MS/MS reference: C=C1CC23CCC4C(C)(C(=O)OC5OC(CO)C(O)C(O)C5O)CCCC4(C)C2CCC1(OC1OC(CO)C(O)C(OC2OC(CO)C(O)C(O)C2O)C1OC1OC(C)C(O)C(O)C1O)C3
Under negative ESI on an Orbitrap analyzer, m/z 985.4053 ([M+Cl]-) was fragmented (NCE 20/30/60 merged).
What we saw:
317.2108:100
479.2642:29
71.0132:20
113.0236:17
787.3778:15
413.2322:13
59.0132:13
85.0292:11
